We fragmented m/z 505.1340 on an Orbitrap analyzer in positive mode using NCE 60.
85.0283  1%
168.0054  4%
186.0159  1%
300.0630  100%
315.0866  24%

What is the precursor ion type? [M+H]+
Formulas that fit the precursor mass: C24H24O12 (-0.1 ppm), C22H20F3N6O3P (-3.8 ppm), C24H23F6O3P (-4.3 ppm); 263 CHNOPSFCl formulas within 5 ppm
Formula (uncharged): C24H24O12
Annotated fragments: 315.0866 C17H15O6+; 300.0630 C16H12O6+
The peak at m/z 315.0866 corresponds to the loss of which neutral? C7H10O6
Total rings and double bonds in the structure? 13
Identify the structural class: Flavonoids
What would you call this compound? Comanthosid A
Structure, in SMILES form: COC(=O)C1OC(Oc2cc3oc(-c4ccc(OC)cc4)cc(=O)c3c(O)c2OC)C(O)C(O)C1O
Has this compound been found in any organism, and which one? Comanthosphace japonica
